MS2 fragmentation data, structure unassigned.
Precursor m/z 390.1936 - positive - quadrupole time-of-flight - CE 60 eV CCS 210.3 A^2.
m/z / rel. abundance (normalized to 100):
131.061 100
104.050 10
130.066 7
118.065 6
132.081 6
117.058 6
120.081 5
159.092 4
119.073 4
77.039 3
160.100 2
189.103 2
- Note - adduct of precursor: [M+H]+
- Assigned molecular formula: C22H23N5O2
- Structure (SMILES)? O=C(c1nc(C2(c3ccncc3)CCC2)no1)N1CCN(c2ccccc2)CC1
